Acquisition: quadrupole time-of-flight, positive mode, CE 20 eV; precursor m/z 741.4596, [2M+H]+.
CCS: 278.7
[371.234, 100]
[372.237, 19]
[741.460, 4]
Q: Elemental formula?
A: C22H30N2O3
Q: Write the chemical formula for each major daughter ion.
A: 371.234 C22H31N2O3+
